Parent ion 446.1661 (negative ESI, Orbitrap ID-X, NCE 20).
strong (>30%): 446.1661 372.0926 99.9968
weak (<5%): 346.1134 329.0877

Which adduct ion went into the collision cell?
[M-H]-
Possible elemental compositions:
C18H30ClF4N3OS (-0.1 ppm), C19H28F2N3O5P (-0.2 ppm), C21H26FN5O3S (-1.5 ppm), C11H27ClF5N9S (+3.3 ppm), C19H31ClF4NO2P (+3.7 ppm); 90 CHNOPSFCl formulas within 5 ppm
MolecularFormula:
C21H26FN5O3S
SMILES:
CC(C)(C)OC(=O)NC1CCN(C(c2cccc(F)c2)c2sc3ncnn3c2O)CC1
